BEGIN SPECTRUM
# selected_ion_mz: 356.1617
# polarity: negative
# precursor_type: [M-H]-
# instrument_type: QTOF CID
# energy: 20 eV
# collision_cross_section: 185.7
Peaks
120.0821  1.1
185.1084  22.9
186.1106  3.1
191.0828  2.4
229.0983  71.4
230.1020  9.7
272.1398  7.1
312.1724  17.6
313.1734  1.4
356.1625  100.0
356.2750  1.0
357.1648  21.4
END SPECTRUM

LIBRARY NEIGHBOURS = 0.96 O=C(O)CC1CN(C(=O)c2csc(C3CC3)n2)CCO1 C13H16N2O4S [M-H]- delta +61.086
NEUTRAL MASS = 357.1689
FORMULA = C19H23N3O4
GROUPS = carboxylic acid, amide, benzene ring, morpholine, pyrazole
SMILES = Cc1ccc(C)c(-n2ncc(C(=O)N3CCOC(CC(=O)O)C3)c2C)c1
